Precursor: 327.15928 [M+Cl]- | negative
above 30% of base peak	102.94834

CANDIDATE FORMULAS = C15H24N4O2 (-0.2 ppm), C15H32OS2 (+1.4 ppm), C10H25ClN8 (+2.8 ppm), C14H28O6 (+4.4 ppm); 6 CHNOPSFCl formulas within 5 ppm
FORMULA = C15H24N4O2
INSTRUMENT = Orbitrap ID-X
COLLISION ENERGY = 60% (normalized)
